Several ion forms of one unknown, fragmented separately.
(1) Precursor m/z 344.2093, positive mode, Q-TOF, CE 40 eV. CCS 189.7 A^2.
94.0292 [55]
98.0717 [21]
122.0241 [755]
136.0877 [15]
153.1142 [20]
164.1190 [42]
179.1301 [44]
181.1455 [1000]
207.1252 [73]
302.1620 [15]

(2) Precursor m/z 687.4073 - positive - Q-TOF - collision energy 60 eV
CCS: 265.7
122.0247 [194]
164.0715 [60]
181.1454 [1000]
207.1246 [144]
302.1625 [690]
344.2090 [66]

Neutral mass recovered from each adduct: 343.2020 from 344.2093 as [M+H]+; 343.2000 from 687.4073 as [2M+H]+.
Q: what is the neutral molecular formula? C18H25N5O2. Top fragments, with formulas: from the [M+H]+ precursor, 207.1252 C10H15N4O+, 181.1455 C9H17N4+, 179.1301 C9H15N4+, 122.0241 C6H4NO2+, 94.0292 C5H4NO+. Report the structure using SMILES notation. c1cc(C(=O)N2CCC(c3nncn3CC)CC2)cnc1OC(C)C. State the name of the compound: 5-[4-(4-ethyl-4H-1,2,4-triazol-3-yl)piperidine-1-carbonyl]-2-(propan-2-yloxy)pyridine.
